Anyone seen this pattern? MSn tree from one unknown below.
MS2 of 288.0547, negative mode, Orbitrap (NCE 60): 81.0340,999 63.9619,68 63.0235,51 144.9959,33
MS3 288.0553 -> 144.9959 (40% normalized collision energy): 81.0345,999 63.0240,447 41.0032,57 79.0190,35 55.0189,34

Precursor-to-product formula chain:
C11H14NO6S- -(C6H9NO3)-> C5H5O3S-
adduct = [M-H]-
formula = C11H15NO6S
smiles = CCC1(O)CN(S(=O)(=O)c2cc(C(=O)O)oc2C)C1
